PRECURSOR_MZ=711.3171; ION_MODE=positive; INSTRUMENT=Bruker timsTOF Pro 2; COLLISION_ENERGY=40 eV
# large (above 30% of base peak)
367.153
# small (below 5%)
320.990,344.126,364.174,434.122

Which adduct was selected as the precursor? [2M+Na]+. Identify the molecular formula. C21H20N4O.
